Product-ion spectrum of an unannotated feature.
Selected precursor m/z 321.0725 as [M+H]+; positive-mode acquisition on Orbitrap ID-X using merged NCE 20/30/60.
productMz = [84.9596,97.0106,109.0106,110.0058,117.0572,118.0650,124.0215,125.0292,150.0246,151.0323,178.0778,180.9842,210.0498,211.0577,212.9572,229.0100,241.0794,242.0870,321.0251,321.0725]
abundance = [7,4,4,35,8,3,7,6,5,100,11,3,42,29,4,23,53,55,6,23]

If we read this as [M+H]+, the neutral should be 321.0725 - 1.0073 = 320.0652 Da.
Note: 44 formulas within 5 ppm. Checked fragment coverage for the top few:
C15H16N2O2S2 -0.3 ppm, 96%
C13H10F2N6S -1.1 ppm, 69%
C11H16ClF3O5 +4.3 ppm, 56%
Assigning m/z 242.0870 as C14H14N2S+ works for C15H16N2O2S2; the same peak has no subformula in C13H10F2N6S.
Given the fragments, C15H16N2O2S2 is the most plausible formula (-0.3 ppm; RDBE 9).
Product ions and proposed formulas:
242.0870 C14H14N2S+, loss of CH3O2S
241.0794 C14H13N2S+, loss of CH4O2S
229.0100 C8H9N2O2S2+, loss of C7H8
211.0577 C14H11S+, loss of CH6N2O2S
210.0498 C14H10S+, loss of CH7N2O2S
151.0323 C7H7N2S+, loss of C8H10O2S
110.0058 C5H4NS+, loss of C10H13NO2S
With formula C15H16N2O2S2, the structure that explains the spectrum is CS(=O)(=O)N1N=C(c2cccs2)CC1c1ccccc1C.
